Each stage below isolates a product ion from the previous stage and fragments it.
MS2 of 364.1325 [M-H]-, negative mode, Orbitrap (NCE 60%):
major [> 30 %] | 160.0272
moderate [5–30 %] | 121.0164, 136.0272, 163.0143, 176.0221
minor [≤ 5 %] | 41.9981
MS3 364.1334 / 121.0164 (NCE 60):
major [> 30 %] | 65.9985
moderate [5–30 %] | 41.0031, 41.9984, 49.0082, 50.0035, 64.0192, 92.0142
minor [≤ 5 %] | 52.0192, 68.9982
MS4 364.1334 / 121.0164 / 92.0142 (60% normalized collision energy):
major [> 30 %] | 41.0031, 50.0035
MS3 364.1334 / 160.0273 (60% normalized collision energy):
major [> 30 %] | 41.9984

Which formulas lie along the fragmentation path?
C17H22N3O4S-, minus C9H18NO2S gives C8H4N2O2-
1. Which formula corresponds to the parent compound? C17H23N3O4S
2. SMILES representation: C(C)(C1CCCCC1)N(C)S(=O)(=O)c1ccc2[nH]c(=O)[nH]c(=O)c2c1
